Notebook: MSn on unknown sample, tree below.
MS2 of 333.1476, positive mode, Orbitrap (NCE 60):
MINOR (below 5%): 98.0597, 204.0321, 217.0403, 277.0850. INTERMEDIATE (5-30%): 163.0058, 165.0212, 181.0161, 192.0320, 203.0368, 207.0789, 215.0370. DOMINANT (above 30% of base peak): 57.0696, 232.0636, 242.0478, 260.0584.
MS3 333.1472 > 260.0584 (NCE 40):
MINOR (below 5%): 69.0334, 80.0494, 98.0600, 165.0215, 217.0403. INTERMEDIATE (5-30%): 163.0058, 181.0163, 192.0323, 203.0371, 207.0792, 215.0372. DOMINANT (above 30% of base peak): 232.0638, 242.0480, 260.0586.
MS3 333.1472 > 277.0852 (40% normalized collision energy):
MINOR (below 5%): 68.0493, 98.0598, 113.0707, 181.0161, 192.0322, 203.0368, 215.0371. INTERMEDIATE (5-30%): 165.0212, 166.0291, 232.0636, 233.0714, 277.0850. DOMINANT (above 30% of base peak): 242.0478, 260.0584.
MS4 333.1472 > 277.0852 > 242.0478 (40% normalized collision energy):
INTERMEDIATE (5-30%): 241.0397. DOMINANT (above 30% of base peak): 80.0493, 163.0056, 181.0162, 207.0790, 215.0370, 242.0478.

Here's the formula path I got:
C17H22ClN4O+ -(C4H11N)-> C13H11ClN3O+
C17H22ClN4O+ -(C4H8)-> C13H14ClN4O+ -(H5NO)-> C13H9ClN3+
- Note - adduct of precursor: [M+H]+
- Determine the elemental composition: C17H21ClN4O
- Compound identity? N-tert-butyl-1-(6-chloroquinoxalin-2-yl)pyrrolidine-3-carboxamide
- Connectivity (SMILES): c1c(Cl)ccc2nc(N3CCC(C(=O)NC(C)(C)C)C3)cnc12
